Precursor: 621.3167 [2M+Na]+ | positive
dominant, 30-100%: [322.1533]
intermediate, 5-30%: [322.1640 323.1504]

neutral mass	299.1634
formula	C17H21N3O2
fragments	322.1533 C17H21N3NaO2+
instrument	Bruker timsTOF Pro 2
collision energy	20 eV
ccs	266.2
